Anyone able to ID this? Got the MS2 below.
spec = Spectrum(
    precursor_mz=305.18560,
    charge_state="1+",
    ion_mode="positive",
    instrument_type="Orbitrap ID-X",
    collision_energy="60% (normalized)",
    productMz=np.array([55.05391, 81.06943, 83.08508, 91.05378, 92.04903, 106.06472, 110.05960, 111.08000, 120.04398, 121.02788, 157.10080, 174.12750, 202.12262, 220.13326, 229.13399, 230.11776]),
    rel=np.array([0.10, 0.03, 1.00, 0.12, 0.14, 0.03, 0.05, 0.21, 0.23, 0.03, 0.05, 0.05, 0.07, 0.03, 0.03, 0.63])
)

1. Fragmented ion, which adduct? [M+H]+
2. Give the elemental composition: C17H24N2O3
3. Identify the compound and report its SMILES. COCCNC(=O)c1cccc(NC(=O)C2CCCCC2)c1
